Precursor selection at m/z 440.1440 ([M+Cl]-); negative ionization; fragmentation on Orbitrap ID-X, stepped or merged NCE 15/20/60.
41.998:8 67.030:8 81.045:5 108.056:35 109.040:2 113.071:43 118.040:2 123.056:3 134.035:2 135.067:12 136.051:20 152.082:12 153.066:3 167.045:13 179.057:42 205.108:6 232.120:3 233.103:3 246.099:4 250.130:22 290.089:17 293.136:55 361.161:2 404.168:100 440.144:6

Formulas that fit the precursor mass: C12H32ClN7O2S2 (-0.4 ppm), C10H28FN9O3S2 (+1.3 ppm), C17H34ClF2NOS2 (+1.9 ppm), C17H23N7O5 (-3.6 ppm), C15H32ClNO9 (-4.8 ppm); 57 CHNOPSFCl formulas within 5 ppm
Which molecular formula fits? C17H23N7O5
What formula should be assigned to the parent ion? C17H23ClN7O5-
For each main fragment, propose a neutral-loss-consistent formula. 404.168 C17H22N7O5-, 293.136 C12H17N6O3-, 179.057 C7H7N4O2-, 113.071 C5H9N2O-, 108.056 C5H6N3-
Can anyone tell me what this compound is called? Taltirelin
What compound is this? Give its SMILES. CN1C(=O)CC(C(=O)NC(Cc2cnc[nH]2)C(=O)N2CCCC2C(N)=O)NC1=O
